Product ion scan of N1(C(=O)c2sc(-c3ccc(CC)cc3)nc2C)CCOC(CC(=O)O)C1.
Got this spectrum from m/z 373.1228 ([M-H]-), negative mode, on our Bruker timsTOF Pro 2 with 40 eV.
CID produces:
mz:70.9955 | I:100; mz:202.0705 | I:45 | annotation:C12H12NS-; mz:203.0697 | I:21; mz:373.1259 | I:26 | annotation:C19H21N2O4S-.
